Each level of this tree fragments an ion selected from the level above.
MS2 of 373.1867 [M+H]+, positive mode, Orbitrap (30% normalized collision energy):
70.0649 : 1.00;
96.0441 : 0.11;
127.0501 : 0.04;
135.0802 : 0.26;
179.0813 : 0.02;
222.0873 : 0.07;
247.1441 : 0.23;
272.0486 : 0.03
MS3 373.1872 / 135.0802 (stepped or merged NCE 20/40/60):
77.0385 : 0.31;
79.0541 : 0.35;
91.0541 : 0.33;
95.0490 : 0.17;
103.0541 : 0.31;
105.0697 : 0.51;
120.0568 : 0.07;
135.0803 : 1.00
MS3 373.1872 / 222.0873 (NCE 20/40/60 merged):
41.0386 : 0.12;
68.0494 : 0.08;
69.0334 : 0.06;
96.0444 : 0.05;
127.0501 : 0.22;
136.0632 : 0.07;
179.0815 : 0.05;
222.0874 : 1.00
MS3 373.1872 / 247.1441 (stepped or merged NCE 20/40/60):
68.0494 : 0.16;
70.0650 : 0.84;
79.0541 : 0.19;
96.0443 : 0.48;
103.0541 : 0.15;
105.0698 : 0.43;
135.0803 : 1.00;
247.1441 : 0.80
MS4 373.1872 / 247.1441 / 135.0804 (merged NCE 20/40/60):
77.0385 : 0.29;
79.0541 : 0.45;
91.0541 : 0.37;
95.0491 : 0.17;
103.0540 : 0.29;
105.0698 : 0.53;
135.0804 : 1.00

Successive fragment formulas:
C19H25N4O4+, minus C10H14N4O3 gives C9H11O+
C19H25N4O4+, minus C9H13NO gives C10H12N3O3+
C19H25N4O4+, minus C5H6N2O2 gives C14H19N2O2+, minus C5H8N2O gives C9H11O+
Formula: C19H24N4O4. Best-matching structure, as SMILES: COc1ccc(CCNC(=O)N2CCC(Oc3nccnc3OC)C2)cc1.
